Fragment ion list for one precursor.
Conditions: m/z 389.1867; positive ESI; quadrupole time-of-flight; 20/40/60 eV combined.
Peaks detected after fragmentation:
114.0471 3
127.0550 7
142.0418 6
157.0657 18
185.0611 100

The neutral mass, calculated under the [M+H]+ assumption, is 389.1867 - 1.0073 = 388.1794 Da.
Of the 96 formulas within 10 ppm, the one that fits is C24H24N2O3 (+1.9 ppm, RDBE 14).
Can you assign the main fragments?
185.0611 C12H9O2+, loss of C12H16N2O
157.0657 C11H9O+, loss of C13H16N2O2
142.0418 C10H6O+, loss of C14H19N2O2
127.0550 C10H7+, loss of C14H18N2O3
Structural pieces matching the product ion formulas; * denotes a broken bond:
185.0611 *C(=O)c1ccc(OC)c2ccccc12
157.0657 *c1ccc(OC)c2ccccc12
142.0418 *Oc1ccc(*)c2ccccc12
127.0550 *c1ccc(*)c2ccccc12
Formula C24H24N2O3 - structure COc1ccc(C(=O)NCC2CC(=O)N(C)C2c2ccccc2)c2ccccc12.
